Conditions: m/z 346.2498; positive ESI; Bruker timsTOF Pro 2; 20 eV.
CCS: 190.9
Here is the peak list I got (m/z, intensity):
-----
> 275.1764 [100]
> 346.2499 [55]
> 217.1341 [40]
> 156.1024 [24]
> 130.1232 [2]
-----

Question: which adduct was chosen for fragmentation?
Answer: [M+H]+
Question: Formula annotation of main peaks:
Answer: 275.1764 C16H23N2O2+, 217.1341 C13H17N2O+, 156.1024 C8H14NO2+
Question: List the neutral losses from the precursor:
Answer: C4H9N (pyrrolidine) to 275.1764
Question: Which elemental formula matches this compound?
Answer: C20H31N3O2
Question: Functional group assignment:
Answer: alcohol, tertiary amine, urea, benzene ring, piperidine, pyrrolidine
Question: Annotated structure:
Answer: O=C(NCC(c1ccccc1)N1CCCC1)N1CCC(CCO)CC1
